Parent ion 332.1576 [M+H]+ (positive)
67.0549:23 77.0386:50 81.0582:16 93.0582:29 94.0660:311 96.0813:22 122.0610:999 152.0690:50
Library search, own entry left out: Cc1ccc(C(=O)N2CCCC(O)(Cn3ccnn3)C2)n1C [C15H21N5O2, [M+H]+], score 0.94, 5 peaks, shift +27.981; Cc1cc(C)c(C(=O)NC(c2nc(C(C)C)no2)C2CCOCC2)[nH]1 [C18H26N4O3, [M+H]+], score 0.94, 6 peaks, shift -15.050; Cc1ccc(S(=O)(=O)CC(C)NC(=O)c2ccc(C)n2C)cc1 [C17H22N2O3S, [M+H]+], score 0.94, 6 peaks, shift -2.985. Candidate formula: C15H20F3N3O2. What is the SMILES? CC(=O)N1CC(NC(=O)c2[nH]c(C)cc2C)CCC1C(F)(F)F. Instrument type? Bruker timsTOF Pro 2. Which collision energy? 60 eV. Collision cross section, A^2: 170.6.
